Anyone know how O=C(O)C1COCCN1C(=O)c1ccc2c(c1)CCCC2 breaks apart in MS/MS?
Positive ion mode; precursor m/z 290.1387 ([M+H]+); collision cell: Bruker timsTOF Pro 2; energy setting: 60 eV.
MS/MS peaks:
M/Z	height (%)	ion
159.0818	14	C11H11O+
131.0859	19	C10H11+
129.0702	16	C10H9+
128.0624	6	C10H8+
116.0623	32	C9H8+
115.0546	18	C9H7+
103.0549	5	C8H7+
91.0546	100	C7H7+
